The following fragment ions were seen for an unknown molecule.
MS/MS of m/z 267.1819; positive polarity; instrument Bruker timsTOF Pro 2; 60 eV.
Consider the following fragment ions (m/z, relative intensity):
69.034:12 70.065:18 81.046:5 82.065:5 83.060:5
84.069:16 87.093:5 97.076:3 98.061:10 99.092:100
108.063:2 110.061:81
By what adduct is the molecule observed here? [M+H]+
Neutral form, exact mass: 266.1743
Assign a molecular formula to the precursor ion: C13H23N4O2+
Fragment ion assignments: 110.061 C6H8NO+, 99.092 C5H11N2+, 84.069 C4H8N2+, 70.065 C4H8N+, 69.034 C4H5O+
Annotate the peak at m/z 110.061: C6H8NO+
Which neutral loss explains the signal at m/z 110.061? C7H15N3O
Which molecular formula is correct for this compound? C13H22N4O2
Rings/DBs: 5
Structural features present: amide, primary amine, tertiary amine, piperazine
Connectivity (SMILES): Cc1nc(CN2CCN(C(=O)C(C)N)CC2)oc1C
Name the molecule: (2R)-2-amino-1-{4-[(4,5-dimethyl-1,3-oxazol-2-yl)methyl]piperazin-1-yl}propan-1-one
